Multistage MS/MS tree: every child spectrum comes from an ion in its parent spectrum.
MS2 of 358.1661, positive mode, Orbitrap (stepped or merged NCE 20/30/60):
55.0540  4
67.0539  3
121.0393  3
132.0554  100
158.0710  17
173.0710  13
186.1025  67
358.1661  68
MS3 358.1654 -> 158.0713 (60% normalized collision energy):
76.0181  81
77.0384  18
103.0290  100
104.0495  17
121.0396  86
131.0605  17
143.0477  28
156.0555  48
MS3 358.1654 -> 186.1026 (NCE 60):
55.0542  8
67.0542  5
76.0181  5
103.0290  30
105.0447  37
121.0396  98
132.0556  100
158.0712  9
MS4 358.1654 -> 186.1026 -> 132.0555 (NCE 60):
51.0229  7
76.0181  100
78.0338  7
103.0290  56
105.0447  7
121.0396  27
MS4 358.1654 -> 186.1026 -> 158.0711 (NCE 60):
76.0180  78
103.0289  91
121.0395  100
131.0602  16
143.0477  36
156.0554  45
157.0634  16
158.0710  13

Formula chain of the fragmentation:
C21H20N5O+ -(C12H12N2O)-> C9H8N3+
C21H20N5O+ -(C10H8N2O)-> C11H12N3+ -(C4H6)-> C7H6N3+
C21H20N5O+ -(C10H8N2O)-> C11H12N3+ -(C2H4)-> C9H8N3+
{"adduct": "[M+H]+", "formula": "C21H19N5O", "smiles": "N#Cc1ccnc(N2CCC(n3nc(-c4ccccc4)ccc3=O)CC2)c1"}
